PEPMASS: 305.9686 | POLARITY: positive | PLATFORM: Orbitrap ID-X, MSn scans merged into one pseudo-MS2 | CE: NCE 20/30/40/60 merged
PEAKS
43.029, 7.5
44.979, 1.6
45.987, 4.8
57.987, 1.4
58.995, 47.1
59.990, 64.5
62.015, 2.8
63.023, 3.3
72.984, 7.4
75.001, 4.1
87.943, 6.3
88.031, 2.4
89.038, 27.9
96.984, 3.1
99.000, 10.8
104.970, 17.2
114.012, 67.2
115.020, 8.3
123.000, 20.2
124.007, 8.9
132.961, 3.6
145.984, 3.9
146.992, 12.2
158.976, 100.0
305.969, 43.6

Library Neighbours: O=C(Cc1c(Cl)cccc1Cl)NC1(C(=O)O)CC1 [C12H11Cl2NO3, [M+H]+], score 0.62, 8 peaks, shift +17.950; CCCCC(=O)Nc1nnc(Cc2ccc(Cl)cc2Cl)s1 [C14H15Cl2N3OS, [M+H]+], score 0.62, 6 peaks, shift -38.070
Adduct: [M+H]+
Formula: C10H9Cl2N3S2
Rdbe: 7
Smiles: Nc1nnc(CSCc2ccc(Cl)cc2Cl)s1
